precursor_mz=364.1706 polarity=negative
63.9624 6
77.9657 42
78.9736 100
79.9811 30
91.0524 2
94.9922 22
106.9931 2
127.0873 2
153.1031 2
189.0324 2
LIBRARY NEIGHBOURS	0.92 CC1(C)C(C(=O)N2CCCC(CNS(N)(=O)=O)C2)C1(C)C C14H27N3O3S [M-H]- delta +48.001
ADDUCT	[M-H]-
CANDIDATE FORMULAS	C18H27N3O3S (+1.5 ppm), C10H23F4N7O3 (-5.4 ppm), C20H28ClNO3 (+5.8 ppm); 53 CHNOPSFCl formulas within 10 ppm
FORMULA	C18H27N3O3S
RDBE	7
NAME	4-(4-phenylazepane-1-carbonyl)piperidine-1-sulfonamide
SMILES	NS(=O)(=O)N1CCC(C(=O)N2CCCC(c3ccccc3)CC2)CC1
INSTRUMENT	Bruker timsTOF Pro 2
COLLISION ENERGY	60 eV
CCS	197.3
